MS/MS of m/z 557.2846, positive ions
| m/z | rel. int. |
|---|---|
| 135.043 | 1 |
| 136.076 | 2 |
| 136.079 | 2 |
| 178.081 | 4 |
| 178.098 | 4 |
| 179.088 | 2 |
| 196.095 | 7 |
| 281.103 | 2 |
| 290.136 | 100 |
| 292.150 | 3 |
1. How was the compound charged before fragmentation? [2M+Na]+
2. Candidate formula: C14H21NO4
3. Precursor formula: C28H42N2NaO8+
4. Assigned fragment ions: 290.136 C14H21NNaO4+, 196.095 C8H15NNaO3+, 178.098 C11H14O2+
5. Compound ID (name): 3-[1-(cyclopent-3-en-1-yl)-N-[(oxolan-2-yl)methyl]formamido]propanoic acid
6. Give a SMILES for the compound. C1C=CCC1C(=O)N(CCC(=O)O)CC1CCCO1
7. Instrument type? Bruker timsTOF Pro 2
8. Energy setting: 40 eV
9. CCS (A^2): 232.2
